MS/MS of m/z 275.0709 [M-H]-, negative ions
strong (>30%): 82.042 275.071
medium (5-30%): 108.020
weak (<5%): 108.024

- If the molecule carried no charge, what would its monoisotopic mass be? 276.0778
- Formula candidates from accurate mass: C6H12F4N6S (+0.5 ppm), C13H13ClN4O (+1.4 ppm), C11H12N6OS (-4.2 ppm); 44 CHNOPSFCl formulas within 10 ppm
- Empirical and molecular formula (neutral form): C13H13ClN4O
- Annotate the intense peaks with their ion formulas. 108.020 C4H2N3O-, 82.042 C3H4N3-
- Note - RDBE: 9
- Tentative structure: O=C(Nc1cn[nH]c1)NC1(c2cccc(Cl)c2)CC1
- Instrument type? Bruker timsTOF Pro 2
- Energy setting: stepped 20/40/60 eV
- Collision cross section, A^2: 170.1
